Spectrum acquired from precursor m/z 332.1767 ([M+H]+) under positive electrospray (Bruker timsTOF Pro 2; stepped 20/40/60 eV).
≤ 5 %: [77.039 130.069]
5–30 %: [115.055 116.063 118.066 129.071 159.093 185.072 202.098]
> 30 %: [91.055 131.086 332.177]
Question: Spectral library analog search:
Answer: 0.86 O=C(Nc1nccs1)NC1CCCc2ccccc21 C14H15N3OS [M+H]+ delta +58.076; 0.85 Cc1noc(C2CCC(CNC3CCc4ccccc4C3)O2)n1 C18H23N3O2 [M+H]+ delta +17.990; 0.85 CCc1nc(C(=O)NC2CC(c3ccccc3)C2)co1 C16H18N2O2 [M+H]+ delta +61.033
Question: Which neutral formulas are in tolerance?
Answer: C21H21N3O (+2.9 ppm), C13H22F5N3O (+3.4 ppm), C12H28Cl2FN5 (-3.5 ppm), C18H25N3OS (-7.3 ppm), C15H26ClN3O3 (+9.5 ppm); 34 CHNOPSFCl formulas within 10 ppm
Question: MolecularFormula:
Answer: C21H21N3O
Question: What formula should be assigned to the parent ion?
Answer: C21H22N3O+
Question: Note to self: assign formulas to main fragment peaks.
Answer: 202.098 C11H12N3O+; 185.072 C11H9N2O+; 159.093 C10H11N2+; 131.086 C10H11+; 129.071 C10H9+; 118.066 C8H8N+; 116.063 C9H8+; 91.055 C7H7+
Question: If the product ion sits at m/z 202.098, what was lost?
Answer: C10H10
Question: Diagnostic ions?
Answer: 91.055 = benzyl/tropylium; 77.039 = phenyl
Question: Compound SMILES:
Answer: Cc1c(C(=O)NC(c2ccccc2)C2CC2)cnn1-c1ccccc1
